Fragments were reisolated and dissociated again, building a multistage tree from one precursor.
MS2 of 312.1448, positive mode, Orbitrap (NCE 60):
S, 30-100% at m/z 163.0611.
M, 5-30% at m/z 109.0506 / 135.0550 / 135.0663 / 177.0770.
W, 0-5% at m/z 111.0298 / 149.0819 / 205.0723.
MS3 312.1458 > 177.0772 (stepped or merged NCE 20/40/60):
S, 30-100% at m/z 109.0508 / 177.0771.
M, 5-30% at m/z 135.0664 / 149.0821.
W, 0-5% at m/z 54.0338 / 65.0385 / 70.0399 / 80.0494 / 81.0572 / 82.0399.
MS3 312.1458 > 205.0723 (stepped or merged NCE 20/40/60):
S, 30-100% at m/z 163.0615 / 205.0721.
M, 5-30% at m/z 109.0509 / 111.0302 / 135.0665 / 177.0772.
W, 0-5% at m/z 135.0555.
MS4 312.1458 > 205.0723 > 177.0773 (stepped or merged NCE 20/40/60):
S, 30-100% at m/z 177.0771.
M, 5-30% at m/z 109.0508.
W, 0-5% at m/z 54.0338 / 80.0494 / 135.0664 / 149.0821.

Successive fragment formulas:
C16H18N5O2+ -(C8H9NO)-> C8H9N4O+
C16H18N5O2+ -(C7H9N)-> C9H9N4O2+ -(CO)-> C8H9N4O+
ADDUCT: [M+H]+
FORMULA: C16H17N5O2
SMILES: Cc1ccc(NC(=O)CCc2c(C)nc3nc[nH]n3c2=O)cc1
